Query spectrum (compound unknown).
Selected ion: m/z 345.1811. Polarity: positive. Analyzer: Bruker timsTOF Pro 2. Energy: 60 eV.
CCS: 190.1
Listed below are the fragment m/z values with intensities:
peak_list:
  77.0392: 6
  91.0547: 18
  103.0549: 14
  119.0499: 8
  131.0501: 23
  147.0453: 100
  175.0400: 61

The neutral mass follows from [M+H]+ as 345.1811 - 1.0073 = 344.1738 Da.
Candidate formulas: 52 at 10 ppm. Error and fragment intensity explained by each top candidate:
C19H24N2O4 +0.6 ppm, 100%
C12H24N8O2S -1.4 ppm, 73%
C13H25N6O3P +3.6 ppm, 73%
C12H21FN8O3 +5.1 ppm, 73%
C18H27F2O2P +6.2 ppm, 73%
Fragment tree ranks C19H24N2O4 first (+0.6 ppm, RDBE 9).
Fragment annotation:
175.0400 C10H7O3+, loss of C9H18N2O
147.0453 C9H7O2+, loss of C10H18N2O2; coumaroyl acylium
131.0501 C9H7O+, loss of C10H18N2O3
119.0499 C8H7O+, loss of C11H18N2O3
103.0549 C8H7+, loss of C11H18N2O4
91.0547 C7H7+, loss of C12H18N2O4; benzyl/tropylium
77.0392 C6H5+, loss of C13H20N2O4; phenyl
What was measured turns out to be CCCOc1ccc2c(c1)OCC(C(=O)N1CCCC(C(N)=O)C1)=C2, i.e. C19H24N2O4.
